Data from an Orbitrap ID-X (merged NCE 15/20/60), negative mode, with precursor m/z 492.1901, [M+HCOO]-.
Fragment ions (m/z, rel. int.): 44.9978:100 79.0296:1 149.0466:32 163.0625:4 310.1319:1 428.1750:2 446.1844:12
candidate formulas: C20H32F2N3O2PS (-0.4 ppm), C17H31F2NO10 (+0.7 ppm), C15H30N9O3PS (-2.5 ppm), C24H25N5O4 (+2.8 ppm), C17H34FNO9S (-4.3 ppm); 74 CHNOPSFCl formulas within 5 ppm
formula: C24H25N5O4
fragments: 446.1844 C24H24N5O4-, 163.0625 C7H7N4O-, 149.0466 C6H5N4O-
smiles: COc1cccc(C(O)CN(Cc2ccccc2)C(=O)Cn2cnc3c(cnn3C)c2=O)c1
